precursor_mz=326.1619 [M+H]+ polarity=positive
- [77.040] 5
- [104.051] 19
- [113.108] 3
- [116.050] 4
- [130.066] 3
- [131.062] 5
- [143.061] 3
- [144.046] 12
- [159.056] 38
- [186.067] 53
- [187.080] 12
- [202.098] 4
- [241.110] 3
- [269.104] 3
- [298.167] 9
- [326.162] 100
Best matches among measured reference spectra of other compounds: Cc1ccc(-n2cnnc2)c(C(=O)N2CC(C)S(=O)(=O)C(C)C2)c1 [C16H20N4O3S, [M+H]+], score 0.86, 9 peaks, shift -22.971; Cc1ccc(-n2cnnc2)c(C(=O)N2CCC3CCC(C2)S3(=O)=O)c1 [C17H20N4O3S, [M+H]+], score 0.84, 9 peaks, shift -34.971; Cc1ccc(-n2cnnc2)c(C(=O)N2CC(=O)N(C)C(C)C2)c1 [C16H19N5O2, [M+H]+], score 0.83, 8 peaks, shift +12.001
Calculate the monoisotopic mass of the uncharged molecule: 325.1539
Formula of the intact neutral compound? C17H19N5O2
Major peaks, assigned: 298.167 C16H20N5O+, 186.067 C10H8N3O+, 144.046 C9H6NO+, 130.066 C9H8N+, 116.050 C8H6N+, 113.108 C6H13N2+, 104.051 C7H6N+, 77.040 C6H5+
Marker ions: 77.040 = phenyl
Key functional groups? amide; lactam; benzene ring; piperazine
Structure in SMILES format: Cc1ccc(-n2cnnc2)c(C(=O)N2CCN(C3CC3)C(=O)C2)c1
Which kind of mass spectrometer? Bruker timsTOF Pro 2
Energy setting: 20/40/60 eV combined
CCS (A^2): 173.7
